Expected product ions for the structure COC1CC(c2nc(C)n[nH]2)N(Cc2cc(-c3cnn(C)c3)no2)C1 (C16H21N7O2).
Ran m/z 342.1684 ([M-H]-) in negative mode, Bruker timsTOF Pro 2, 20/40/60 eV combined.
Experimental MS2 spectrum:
#m/z (Th)|INTENSITY
108.057|131
149.083|183
159.068|115
181.109|1000
193.110|166
203.094|294
235.120|288
342.169|443
